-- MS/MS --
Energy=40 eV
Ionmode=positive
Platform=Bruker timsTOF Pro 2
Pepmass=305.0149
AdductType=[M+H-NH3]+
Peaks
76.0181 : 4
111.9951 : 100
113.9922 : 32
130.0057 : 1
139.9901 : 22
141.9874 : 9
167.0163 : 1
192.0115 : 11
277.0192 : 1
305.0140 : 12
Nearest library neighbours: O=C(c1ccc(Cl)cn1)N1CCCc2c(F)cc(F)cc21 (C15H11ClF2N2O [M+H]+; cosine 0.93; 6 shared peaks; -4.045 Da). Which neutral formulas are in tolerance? C14H12ClN3O2S (+0.9 ppm), C11H13ClFN3O3S (-2.6 ppm), C10H10F3N5S2 (+3.7 ppm), C11H11Cl2F2N5 (-5.6 ppm); 81 CHNOPSFCl formulas within 10 ppm. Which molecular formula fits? C14H12ClN3O2S. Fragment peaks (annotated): 192.0115 C9H6NO2S+; 139.9901 C6H3ClNO+; 111.9951 C5H3ClN+; 76.0181 C5H2N+. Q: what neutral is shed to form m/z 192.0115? C5H4ClN. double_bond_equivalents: 10. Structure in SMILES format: NC(=O)c1c(NC(=O)c2cc(Cl)ccn2)sc2c1CCC2.
